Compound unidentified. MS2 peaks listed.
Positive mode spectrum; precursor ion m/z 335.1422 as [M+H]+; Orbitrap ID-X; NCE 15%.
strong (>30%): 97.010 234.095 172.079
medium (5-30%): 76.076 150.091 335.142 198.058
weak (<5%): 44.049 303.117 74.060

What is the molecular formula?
C17H22N2O3S
Enter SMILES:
CCOc1ccccc1NC(=O)N(CCOC)Cc1ccsc1
